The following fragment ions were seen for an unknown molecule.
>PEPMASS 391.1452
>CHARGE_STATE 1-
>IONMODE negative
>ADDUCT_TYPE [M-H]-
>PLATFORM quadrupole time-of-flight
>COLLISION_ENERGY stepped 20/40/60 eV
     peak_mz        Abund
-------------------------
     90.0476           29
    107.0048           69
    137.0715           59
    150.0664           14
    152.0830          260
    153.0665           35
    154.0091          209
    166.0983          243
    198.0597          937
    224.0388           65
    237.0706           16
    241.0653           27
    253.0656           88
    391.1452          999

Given [M-H]-, one obtains M = 391.1452 + 1.0073 = 392.1525 Da.
Within 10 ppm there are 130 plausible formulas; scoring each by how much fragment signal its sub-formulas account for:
C11H24N10O2S2 -0.1 ppm, 100%
C17H22FN6O2P -0.3 ppm, 100%
C16H18F2N8O2 +1.0 ppm, 100%
C15H25FN4O5S -1.3 ppm, 100%
C18H24N4O4S +1.7 ppm, 100%
The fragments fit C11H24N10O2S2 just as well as C18H24N4O4S, but the true formula is C18H24N4O4S (+1.7 ppm, RDBE 9).
Main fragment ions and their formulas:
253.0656 C11H13N2O3S-, loss of C7H10N2O
224.0388 C10H10NO3S-, loss of C8H13N3O
198.0597 C9H12NO2S-, loss of C9H11N3O2
166.0983 C8H12N3O-, loss of C10H11NO3S
152.0830 C7H10N3O-, loss of C11H13NO3S
Annotated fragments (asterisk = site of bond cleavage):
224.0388 *C(=O)Cc1ccc(S(=O)(=O)NCC)cc1
198.0597 *Cc1ccc(S(=O)(=O)NCC)cc1
166.0983 *N1CCCC(c2nc(C)no2)C1
152.0830 *c1noc(C2CCCN(*)C2)n1
Formula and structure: C18H24N4O4S; CCNS(=O)(=O)c1ccc(CC(=O)N2CCCC(c3nc(C)no3)C2)cc1
